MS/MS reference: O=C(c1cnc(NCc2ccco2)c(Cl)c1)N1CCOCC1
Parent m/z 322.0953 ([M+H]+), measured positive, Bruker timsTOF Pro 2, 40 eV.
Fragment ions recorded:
+ below 5% | 82.0290 [C4H4NO+]; 100.0761 [C5H10NO+]; 111.9945 [C5H3ClN+]; 155.0010 [C6H4ClN2O+]; 167.0018 [C7H4ClN2O+]
++ 5-30% | 86.0599 [C4H8NO+]; 139.9898 [C6H3ClNO+]
+++ above 30% of base peak | 81.0335 [C5H5O+]; 169.0168 [C7H6ClN2O+]; 254.0695 [C11H13ClN3O2+]
